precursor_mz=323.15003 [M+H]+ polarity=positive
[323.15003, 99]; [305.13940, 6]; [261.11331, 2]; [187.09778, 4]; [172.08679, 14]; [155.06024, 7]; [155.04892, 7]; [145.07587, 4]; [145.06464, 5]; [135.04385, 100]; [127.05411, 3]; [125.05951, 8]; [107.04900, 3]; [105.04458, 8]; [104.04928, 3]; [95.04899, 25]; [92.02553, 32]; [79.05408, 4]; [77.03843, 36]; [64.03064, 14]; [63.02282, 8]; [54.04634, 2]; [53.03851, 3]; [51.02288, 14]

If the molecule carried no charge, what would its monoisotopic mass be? 322.1430. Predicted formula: C18H18N4O2. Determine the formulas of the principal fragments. 172.08679 C10H10N3+, 135.04385 C8H7O2+, 105.04458 C6H5N2+, 95.04899 C6H7O+, 92.02553 C6H4O+, 77.03843 C6H5+, 64.03064 C5H4+, 63.02282 C5H3+. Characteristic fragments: 135.04385 = methylenedioxybenzyl or methoxybenzoyl, 77.03843 = phenyl. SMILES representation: COc1ccc(C(=O)NCc2cncc(-c3cnn(C)c3)c2)cc1. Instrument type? Orbitrap ID-X, MSn scans merged into one pseudo-MS2. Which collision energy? stepped or merged NCE 15/20/40/45/60.
